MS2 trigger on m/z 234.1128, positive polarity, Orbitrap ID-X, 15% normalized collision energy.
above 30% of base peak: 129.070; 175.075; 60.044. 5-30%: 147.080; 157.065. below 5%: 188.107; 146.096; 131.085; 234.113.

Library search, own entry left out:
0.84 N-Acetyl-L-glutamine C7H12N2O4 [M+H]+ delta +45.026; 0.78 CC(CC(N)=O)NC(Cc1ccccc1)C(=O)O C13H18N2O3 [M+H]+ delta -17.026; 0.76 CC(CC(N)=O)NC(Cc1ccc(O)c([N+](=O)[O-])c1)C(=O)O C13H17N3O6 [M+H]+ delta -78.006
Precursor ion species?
[M+H]+
Formula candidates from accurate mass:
C13H15NO3 (+1.4 ppm), C6H15N7OS (-1.5 ppm), C11H17F2NS (+2.3 ppm), C10H16FNO4 (-3.5 ppm)
Molecular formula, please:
C13H15NO3
Top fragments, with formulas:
175.075 C11H11O2+, 157.065 C11H9O+, 147.080 C10H11O+, 129.070 C10H9+, 60.044 C2H6NO+
Predicted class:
Benzenoids / Naphthalenes
List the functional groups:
carboxylic acid, amide, benzene ring
Structure, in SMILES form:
c1ccc2c(c1)CCCC2(NC(C)=O)C(=O)O
